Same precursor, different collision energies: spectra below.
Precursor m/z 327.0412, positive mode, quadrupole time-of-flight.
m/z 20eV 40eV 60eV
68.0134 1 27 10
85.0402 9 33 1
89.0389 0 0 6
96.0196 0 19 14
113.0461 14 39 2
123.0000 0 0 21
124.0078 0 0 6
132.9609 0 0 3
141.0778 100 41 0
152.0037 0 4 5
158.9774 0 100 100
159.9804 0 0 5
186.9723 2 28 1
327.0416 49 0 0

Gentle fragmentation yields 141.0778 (C5H9N4O+) as the main ion, while stronger fragmentation makes 158.9774 (C7H5Cl2+) the main ion.
1. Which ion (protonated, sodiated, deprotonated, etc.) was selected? [M+H]+
2. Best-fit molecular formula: C13H12Cl2N4O2
3. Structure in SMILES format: CCn1nncc1C(=O)NC1COc2c1ccc(Cl)c2Cl
